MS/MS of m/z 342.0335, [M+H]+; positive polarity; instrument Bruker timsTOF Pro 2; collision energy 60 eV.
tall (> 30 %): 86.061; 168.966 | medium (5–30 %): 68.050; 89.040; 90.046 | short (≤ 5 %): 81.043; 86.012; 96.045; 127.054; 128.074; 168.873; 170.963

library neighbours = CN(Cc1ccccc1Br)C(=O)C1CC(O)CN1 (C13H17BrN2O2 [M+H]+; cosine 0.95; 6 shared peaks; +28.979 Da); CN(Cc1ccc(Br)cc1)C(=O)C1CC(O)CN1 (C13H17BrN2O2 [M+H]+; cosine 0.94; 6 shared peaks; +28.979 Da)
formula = C14H16BrNO4
smiles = COC(=O)C1CC(O)CN1C(=O)Cc1cccc(Br)c1
name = methyl (2S,4R)-1-[2-(3-bromophenyl)acetyl]-4-hydroxypyrrolidine-2-carboxylate
